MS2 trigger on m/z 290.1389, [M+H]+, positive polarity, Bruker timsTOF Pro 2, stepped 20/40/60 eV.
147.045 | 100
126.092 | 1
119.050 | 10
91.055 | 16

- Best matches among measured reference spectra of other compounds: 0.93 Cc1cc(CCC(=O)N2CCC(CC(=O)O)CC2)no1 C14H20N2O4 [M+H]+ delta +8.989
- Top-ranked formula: C16H19NO4
- Diagnostic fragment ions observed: 91.055 = benzyl/tropylium
- Can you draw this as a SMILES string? CC(CN(C(=O)c1ccc2c(c1)CCO2)C1CC1)C(=O)O
- What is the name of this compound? 3-[N-cyclopropyl-1-(2,3-dihydro-1-benzofuran-5-yl)formamido]-2-methylpropanoic acid
